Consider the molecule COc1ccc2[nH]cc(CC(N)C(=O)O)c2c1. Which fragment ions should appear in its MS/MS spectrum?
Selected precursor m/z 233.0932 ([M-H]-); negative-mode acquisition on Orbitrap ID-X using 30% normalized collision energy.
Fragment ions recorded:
Tall (above 30% of base peak): m/z 146.0608 [C9H8NO-],74.0242 [C2H4NO2-],233.0931 [C12H13N2O3-],131.0373 [C8H5NO-],174.0796 [C10H10N2O-]
Medium (5-30%): m/z 157.0529 [C10H7NO-],72.0086 [C2H2NO2-],173.0717 [C10H9N2O-],172.0767 [C11H10NO-]
Short (below 5%): m/z 216.0659 [C12H10NO3-],189.1034 [C11H13N2O-]
